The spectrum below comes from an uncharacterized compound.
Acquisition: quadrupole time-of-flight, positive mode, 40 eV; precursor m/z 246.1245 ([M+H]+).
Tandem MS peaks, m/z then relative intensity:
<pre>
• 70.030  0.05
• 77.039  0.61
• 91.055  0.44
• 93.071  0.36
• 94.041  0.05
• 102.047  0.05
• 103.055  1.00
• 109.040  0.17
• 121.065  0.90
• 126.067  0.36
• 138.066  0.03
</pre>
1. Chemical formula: C13H15N3O2
2. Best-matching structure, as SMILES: C(Cc1ccccc1O)Nc1nccc(OC)n1
